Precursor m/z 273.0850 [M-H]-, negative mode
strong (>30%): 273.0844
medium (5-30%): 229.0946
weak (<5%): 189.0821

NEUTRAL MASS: 274.0929
FORMULA: C12H13F3N2O2
FRAGMENTS: 229.0946 C11H12F3N2-
GROUPS: carboxylic acid; pyridine; piperidine; trifluoromethyl
SMILES: C1CN(c2ccc(C(F)(F)F)cn2)CCC1C(=O)O
INSTRUMENT: Orbitrap ID-X
COLLISION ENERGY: 20% (normalized)
